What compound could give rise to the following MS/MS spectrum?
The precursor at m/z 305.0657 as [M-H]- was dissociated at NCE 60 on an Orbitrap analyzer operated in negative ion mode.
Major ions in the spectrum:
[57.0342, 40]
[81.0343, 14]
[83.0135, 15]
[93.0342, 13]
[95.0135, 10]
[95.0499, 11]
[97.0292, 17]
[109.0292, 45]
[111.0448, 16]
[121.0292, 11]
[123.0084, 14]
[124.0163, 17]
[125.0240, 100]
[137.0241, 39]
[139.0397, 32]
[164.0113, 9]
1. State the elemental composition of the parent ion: C15H13O7-
2. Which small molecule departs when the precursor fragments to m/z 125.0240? C9H8O4
3. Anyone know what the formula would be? C15H14O7
4. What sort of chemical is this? Flavonoids / Flavans
5. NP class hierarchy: Shikimates and Phenylpropanoids > Flavonoids
6. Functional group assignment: phenol; alcohol; benzene ring
7. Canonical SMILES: Oc1cc(O)c2c(c1)OC(c1cc(O)c(O)c(O)c1)C(O)C2
8. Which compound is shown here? (+)-epigallocatechin
